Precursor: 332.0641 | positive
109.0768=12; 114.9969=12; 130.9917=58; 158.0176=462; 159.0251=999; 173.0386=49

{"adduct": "[M+H]+", "formula": "C13H15ClFN3O2S", "fragments": "173.0386 C6H9N2O2S+, 130.9917 C3H3N2O2S+", "smiles": "CC(C)n1cnc(S(=O)(=O)N(C)c2ccc(F)c(Cl)c2)c1", "instrument": "Bruker timsTOF Pro 2", "collision_energy": "40 eV", "ccs": "172.5"}
